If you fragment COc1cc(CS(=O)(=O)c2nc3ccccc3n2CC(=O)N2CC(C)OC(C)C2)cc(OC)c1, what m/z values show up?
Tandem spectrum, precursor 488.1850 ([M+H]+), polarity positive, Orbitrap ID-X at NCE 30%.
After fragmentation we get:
[112.0757, 8.9](C6H10NO+)  [114.0914, 4.3](C6H12NO+)  [128.1069, 3.6](C7H14NO+)  [151.0754, 100.0](C9H11O2+)  [163.0327, 5.8](C8H7N2S+)  [191.0275, 20.6](C9H7N2OS+)  [207.0224, 3.4](C9H7N2O2S+)  [272.1396, 2.9](C15H18N3O2+)  [309.1238, 2.7]  [424.2237, 75.5]
